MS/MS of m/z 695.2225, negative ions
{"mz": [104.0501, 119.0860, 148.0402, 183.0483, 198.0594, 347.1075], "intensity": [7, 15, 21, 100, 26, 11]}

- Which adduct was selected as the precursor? [2M-H]-
- Which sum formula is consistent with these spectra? C17H20N2O4S
- Inferred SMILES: Cc1cc(C)c(S(=O)(=O)NC(Cc2ccncc2)C(=O)O)c(C)c1
- Instrument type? Bruker timsTOF Pro 2
- Which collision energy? 60 eV
- CCS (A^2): 246.2
